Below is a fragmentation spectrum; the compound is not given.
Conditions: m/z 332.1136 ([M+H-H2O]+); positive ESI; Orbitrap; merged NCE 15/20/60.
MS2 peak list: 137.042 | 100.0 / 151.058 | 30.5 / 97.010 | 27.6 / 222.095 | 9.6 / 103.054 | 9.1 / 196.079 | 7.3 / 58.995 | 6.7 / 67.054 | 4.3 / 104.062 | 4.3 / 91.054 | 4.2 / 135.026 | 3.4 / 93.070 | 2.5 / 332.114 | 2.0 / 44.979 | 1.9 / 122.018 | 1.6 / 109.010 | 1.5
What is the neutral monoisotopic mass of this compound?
349.1170
Report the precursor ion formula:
C18H22NOS2+
For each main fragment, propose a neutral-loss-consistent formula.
222.095 C12H16NOS+; 196.079 C10H14NOS+; 151.058 C9H11S+; 137.042 C8H9S+; 97.010 C5H5S+
Note: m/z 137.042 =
C8H9S+
Single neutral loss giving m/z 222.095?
C6H6S
What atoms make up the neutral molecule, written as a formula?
C18H23NO2S2
Structure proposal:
N(CCc1ccc(C(C)O)s1)C(=O)C1(c2cccs2)CCCC1
